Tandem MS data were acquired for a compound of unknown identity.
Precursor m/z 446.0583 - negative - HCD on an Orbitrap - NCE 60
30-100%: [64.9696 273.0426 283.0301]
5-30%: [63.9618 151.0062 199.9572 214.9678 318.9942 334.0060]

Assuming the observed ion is [M-H]-, M is 446.0583 + 1.0073 = 447.0656 Da.
Mass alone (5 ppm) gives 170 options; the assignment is C20H18ClN3O5S, error 0.0 ppm, RDBE 13.
Explained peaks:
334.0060 C14H9ClN3O3S-, loss of C6H8O2
318.9942 C14H8ClN2O3S-, loss of C6H9NO2
214.9678 C7H4ClN2O2S-, loss of C13H13NO3
199.9572 C7H3ClNO2S-, loss of C13H14N2O3
151.0062 C7H4ClN2-, loss of C13H13NO5S
64.9696 HO2S-, loss of C20H16ClN3O3
63.9618 O2S-, loss of C20H17ClN3O3
Suggested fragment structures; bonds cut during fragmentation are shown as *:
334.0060 *N(*)S(=O)(=O)c1ccc(Cl)c(-c2nnc(-c3ccccc3)o2)c1
318.9942 *S(=O)(=O)c1ccc(Cl)c(-c2nnc(-c3ccccc3)o2)c1
Here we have 1-[4-CHLORO-3-(5-PHENYL-1,3,4-OXADIAZOL-2-YL)BENZENESULFONYL]PIPERIDINE-4-CARBOXYLIC ACID, C20H18ClN3O5S, whose SMILES is O=C(O)C1CCN(S(=O)(=O)c2ccc(Cl)c(-c3nnc(-c4ccccc4)o3)c2)CC1.
